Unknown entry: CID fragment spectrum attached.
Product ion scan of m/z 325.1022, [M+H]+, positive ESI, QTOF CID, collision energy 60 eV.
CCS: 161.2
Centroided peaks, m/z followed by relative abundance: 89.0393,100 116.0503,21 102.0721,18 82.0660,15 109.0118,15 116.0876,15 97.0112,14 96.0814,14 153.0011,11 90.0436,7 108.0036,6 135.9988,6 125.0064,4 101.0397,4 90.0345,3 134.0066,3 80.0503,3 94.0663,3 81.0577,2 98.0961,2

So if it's [M+H]+, the molecule itself is 325.1022 - 1.0073 = 324.0949 Da.
Elemental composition C15H17FN2O3S (+1.6 ppm, RDBE 8), picked from 75 formulas within 10 ppm.
Fragment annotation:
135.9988 C4H5FO2S+, loss of C11H13N2O
134.0066 C4H5FNOS+, loss of C11H13NO2
116.0876 C6H11FN+, loss of C9H7NO3S
102.0721 C5H9FN+, loss of C10H9NO3S
97.0112 C5H5S+, loss of C10H13FN2O3
96.0814 C6H10N+, loss of C9H8FNO3S
82.0660 C5H8N+, loss of C10H10FNO3S
We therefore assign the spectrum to CC1(F)CCCN(S(=O)(=O)c2ccccc2-c2ccno2)C1, a compound of formula C15H17FN2O3S.
